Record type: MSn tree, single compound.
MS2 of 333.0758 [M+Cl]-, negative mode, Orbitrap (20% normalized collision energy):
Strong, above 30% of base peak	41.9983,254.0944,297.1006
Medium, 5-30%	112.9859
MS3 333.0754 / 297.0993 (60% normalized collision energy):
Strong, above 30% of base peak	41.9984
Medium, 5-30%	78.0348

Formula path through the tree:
C15H14ClN4O3-, minus ClH gives C15H13N4O3-
Anyone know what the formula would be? C15H14N4O3. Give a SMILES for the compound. NC(=O)c1cccc(C(=O)NC(C(N)=O)c2ccccc2)n1. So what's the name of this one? N2-[carbamoyl(phenyl)methyl]pyridine-2,6-dicarboxamide.
